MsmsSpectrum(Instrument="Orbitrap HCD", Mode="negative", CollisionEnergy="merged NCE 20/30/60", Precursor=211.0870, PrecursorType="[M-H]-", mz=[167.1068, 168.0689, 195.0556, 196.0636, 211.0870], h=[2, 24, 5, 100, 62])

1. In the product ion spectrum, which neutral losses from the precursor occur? CH3 (a methyl radical) to 196.0636
2. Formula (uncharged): C13H12N2O
3. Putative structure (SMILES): COc1ccc2c(c1)[nH]c1c(C)nccc12
4. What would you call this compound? Harmine
5. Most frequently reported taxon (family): Nitrariaceae
